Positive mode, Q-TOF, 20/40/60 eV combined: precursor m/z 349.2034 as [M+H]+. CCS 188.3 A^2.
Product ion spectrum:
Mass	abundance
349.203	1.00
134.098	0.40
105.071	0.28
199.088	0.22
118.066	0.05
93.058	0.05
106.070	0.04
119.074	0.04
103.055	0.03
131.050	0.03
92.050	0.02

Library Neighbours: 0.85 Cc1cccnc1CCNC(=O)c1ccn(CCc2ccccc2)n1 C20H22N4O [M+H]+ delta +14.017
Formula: C21H24N4O
Fragments: 199.088 C12H11N2O+; 134.098 C9H12N+; 119.074 C8H9N+; 118.066 C8H8N+; 105.071 C8H9+; 103.055 C8H7+
Smiles: c1(C(=O)NCC(C)(C)c2ccccn2)ccn(CCc2ccccc2)n1
Name: N-[2-methyl-2-(pyridin-2-yl)propyl]-1-(2-phenylethyl)-1H-pyrazole-3-carboxamide
